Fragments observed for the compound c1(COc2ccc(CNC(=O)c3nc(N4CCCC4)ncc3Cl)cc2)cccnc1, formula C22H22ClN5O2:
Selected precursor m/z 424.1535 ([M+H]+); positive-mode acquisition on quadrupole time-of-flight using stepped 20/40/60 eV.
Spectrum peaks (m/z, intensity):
ion 65.039: 3 [C5H5+]; ion 92.050: 100 [C6H6N+]; ion 198.092: 58 [C13H12NO+]; ion 424.154: 13 [C22H23ClN5O2+]
CCS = 198.5
